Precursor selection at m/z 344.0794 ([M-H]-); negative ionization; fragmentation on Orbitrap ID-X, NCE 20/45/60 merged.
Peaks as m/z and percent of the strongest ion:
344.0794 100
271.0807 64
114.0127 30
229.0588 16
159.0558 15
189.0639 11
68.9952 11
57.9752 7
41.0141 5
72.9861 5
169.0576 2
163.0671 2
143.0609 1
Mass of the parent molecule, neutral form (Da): 345.0871. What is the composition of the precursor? C13H13F3N5OS-. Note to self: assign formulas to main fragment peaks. 189.0639 C8H8F3N2-, 159.0558 C9H7N2O-, 114.0127 C3H4N3S-, 68.9952 CF3-. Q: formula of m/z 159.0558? C9H7N2O-. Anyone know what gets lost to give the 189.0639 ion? C5H5N3OS. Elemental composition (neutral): C13H14F3N5OS. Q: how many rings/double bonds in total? 8. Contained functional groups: amide; pyrazole; trifluoromethyl. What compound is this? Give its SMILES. c1(NC(=O)Cn2nc(C(F)(F)F)c3c2CCCC3)nnc(C)s1.
